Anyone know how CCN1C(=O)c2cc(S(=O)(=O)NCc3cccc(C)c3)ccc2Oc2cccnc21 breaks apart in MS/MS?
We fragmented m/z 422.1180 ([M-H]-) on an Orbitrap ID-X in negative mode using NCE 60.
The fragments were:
64.970(100) "HO2S-";239.082(50) "C14H11N2O2-";63.962(44) "O2S-";161.071(36);133.040(15) "C7H5N2O-";212.082(11);210.042(9) "C12H6N2O2-";196.076(6)
